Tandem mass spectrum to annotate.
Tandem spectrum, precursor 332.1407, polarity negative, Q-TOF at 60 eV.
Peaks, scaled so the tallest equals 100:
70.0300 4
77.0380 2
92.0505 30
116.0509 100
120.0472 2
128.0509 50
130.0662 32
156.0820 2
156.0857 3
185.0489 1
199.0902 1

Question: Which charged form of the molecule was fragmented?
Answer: [M-H]-
Question: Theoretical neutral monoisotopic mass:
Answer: 333.1477
Question: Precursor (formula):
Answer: C20H18N3O2-
Question: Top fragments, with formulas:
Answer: 130.0662 C9H8N-; 128.0509 C9H6N-; 116.0509 C8H6N-; 92.0505 C6H6N-; 70.0300 C3H4NO-
Question: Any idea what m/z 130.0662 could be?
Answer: C9H8N-
Question: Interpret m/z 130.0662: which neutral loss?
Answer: C11H10N2O2
Question: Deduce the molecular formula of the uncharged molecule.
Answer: C20H19N3O2
Question: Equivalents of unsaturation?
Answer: 13
Question: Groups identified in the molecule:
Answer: amide; lactam; benzene ring; indole
Question: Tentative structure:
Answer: O=C1C(NC(=O)Cc2c[nH]c3ccccc23)CCN1c1ccccc1
